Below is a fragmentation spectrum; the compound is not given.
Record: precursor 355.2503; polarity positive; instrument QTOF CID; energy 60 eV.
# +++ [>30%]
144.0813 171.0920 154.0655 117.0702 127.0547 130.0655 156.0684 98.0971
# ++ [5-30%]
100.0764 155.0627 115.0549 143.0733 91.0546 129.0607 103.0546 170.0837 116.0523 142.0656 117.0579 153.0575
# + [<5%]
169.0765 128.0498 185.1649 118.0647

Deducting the [M+H]+ adduct from the precursor gives 355.2503 - 1.0073 = 354.2430 Da.
Tolerance 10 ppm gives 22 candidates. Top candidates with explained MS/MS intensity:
C19H35N2O2P -1.7 ppm, 30%
C21H30N4O +3.0 ppm, 92%
C14H27FN10 +7.4 ppm, 57%
Since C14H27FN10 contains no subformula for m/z 100.0764, and C21H30N4O yields C5H10NO+, the latter is preferred.
C21H30N4O was retained as the molecular formula: +3.0 ppm, RDBE 9, best fragment agreement.
MS2 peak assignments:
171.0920 C11H11N2+, loss of C10H20N2O
156.0684 C10H8N2+, loss of C11H23N2O
154.0655 C11H8N+, loss of C10H23N3O
100.0764 C5H10NO+, loss of C16H21N3; methylene-morpholinium
98.0971 C6H12N+, loss of C15H19N3O
The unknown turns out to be 4-{[(3S)-1-{[5-(3-methylphenyl)-1H-pyrazol-4-yl]methyl}piperidin-3-yl]methyl}morpholine; its formula is C21H30N4O and its SMILES is Cc1cccc(-c2[nH]ncc2CN2CCCC(CN3CCOCC3)C2)c1.
